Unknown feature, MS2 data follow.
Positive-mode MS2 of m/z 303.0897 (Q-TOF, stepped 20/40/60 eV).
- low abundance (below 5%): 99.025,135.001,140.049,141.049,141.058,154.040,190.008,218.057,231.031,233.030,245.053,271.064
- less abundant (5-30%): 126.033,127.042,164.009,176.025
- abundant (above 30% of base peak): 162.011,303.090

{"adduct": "[M+H-H2O]+", "precursor_ion": "C16H16ClN2O2+", "formula": "C16H17ClN2O3", "rdbe": "9", "smiles": "COC1CC(CO)N(C(=O)c2ccc3ccc(Cl)cc3n2)C1"}
